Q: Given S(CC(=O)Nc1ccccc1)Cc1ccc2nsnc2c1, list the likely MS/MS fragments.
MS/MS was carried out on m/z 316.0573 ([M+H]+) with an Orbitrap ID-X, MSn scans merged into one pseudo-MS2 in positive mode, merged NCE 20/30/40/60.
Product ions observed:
MINOR [below 5%]: 242.074 222.999 [C9H7N2OS2+] 195.004 [C8H7N2S2+] 155.027 95.049 94.995 76.031 [C6H4+] 63.023
INTERMEDIATE [5-30%]: 179.085 178.078 122.006 105.045 103.042 [C7H5N+] 94.065 [C6H8N+] 78.034 77.038 [C6H5+] 51.023 45.975 44.979 [CHS+]
DOMINANT [above 30% of base peak]: 149.017 [C7H5N2S+]
